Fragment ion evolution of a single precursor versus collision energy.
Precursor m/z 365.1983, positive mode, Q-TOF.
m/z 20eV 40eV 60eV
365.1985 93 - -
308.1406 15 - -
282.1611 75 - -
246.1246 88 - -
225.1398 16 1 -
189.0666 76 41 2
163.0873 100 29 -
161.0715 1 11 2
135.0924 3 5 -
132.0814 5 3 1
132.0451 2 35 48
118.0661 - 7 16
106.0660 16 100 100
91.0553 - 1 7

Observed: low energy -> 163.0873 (C9H11N2O+) base peak; high energy -> 106.0660 (C7H8N+) base peak.
ADDUCT: [M+H]+
FRAGMENTS: 308.1406 C18H18N3O2+, 282.1611 C17H20N3O+, 246.1246 C13H16N3O2+, 225.1398 C15H17N2+, 189.0666 C10H9N2O2+, 163.0873 C9H11N2O+, 161.0715 C9H9N2O+, 132.0451 C8H6NO+
FORMULA: C21H24N4O2
NAME: 2-[(cyclopropylcarbamoyl)amino]-N-{2-[(2,3-dihydro-1H-indol-1-yl)methyl]phenyl}acetamide
SMILES: O=C(CNC(=O)NC1CC1)Nc1ccccc1CN1CCc2ccccc21
